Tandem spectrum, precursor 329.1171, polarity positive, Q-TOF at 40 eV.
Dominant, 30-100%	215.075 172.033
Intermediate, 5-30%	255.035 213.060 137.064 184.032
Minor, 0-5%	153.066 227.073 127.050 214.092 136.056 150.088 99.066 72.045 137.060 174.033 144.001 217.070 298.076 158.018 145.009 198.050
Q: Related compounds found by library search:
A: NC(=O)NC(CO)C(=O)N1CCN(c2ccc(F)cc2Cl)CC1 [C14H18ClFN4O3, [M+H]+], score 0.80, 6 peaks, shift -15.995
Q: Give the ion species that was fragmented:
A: [M+H]+
Q: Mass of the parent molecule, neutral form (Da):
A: 328.1102
Q: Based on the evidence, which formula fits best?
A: C14H18ClFN4O2
Q: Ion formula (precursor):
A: C14H19ClFN4O2+
Q: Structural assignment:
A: c1cc(N2CCN(C(=O)CNC(=O)NC)CC2)c(Cl)cc1F
